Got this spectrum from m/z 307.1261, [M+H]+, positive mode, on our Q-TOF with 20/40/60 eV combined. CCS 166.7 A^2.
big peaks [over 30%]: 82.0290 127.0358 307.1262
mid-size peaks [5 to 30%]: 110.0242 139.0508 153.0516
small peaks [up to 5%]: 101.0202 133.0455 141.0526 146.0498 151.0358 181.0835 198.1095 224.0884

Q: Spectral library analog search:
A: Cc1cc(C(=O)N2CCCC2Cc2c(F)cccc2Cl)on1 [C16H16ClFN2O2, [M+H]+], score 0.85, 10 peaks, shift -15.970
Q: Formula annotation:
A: C16H16F2N2O2
Q: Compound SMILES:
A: Cc1cc(C(=O)N2CCCC(c3cc(F)ccc3F)C2)on1
